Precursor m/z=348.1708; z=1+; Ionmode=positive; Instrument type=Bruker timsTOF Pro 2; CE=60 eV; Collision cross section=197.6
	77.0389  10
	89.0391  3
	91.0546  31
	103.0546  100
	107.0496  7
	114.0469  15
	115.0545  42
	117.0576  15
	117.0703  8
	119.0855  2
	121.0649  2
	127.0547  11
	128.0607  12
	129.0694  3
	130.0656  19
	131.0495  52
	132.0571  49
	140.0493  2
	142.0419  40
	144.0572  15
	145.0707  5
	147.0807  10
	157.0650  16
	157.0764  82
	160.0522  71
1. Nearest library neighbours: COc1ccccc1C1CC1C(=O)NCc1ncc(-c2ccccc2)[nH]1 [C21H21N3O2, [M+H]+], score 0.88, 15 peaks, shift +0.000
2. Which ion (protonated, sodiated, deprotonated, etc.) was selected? [M+H]+
3. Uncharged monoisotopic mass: 347.1634
4. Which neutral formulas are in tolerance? C21H21N3O2 (+0.4 ppm), C14H26F4NO2P (-0.6 ppm), C14H26FN5S2 (+6.2 ppm); 50 CHNOPSFCl formulas within 10 ppm
5. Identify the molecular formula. C21H21N3O2
6. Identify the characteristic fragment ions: 91.0546 = benzyl/tropylium
7. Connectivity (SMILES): COc1ccc(C2CC2C(=O)NCc2ncc(-c3ccccc3)[nH]2)cc1
